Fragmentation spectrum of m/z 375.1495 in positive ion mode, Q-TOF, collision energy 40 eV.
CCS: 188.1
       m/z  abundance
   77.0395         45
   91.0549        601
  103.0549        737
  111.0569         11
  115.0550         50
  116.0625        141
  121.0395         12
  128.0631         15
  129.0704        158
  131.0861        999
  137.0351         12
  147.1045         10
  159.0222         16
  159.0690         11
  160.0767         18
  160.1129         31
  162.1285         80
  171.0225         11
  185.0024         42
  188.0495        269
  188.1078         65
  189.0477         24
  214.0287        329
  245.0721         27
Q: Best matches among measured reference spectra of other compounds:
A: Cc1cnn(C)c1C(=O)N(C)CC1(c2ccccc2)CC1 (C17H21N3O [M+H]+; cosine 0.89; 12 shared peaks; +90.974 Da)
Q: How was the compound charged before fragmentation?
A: [M+H]+
Q: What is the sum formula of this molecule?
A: C18H22N4O3S
Q: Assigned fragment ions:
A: 131.0861 C10H11+, 129.0704 C10H9+, 116.0625 C9H8+, 103.0549 C8H7+, 91.0549 C7H7+
Q: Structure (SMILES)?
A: CNS(=O)(=O)c1ccc(NC(=O)N(C)CC2(c3ccccc3)CC2)nc1
